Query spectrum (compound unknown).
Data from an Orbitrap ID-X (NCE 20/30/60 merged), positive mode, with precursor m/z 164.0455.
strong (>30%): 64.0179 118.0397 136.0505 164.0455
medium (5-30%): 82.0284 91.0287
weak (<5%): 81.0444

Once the [M+H]+ adduct is accounted for, M = 164.0455 - 1.0073 = 163.0382 Da.
Formula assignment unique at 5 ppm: C7H5N3O2 (err +0.3 ppm, RDBE 7).
Reading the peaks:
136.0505 C6H6N3O+, loss of carbon monoxide (CO)
118.0397 C6H4N3+, loss of formic acid (or H2O + CO) (CH2O2)
Annotation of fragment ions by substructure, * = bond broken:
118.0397 *c1ncnc2[nH]ccc12
On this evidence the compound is 7H-PYRROLO[2,3-D]PYRIMIDINE-4-CARBOXYLIC ACID (C7H5N3O2), SMILES O=C(O)c1ncnc2[nH]ccc12.
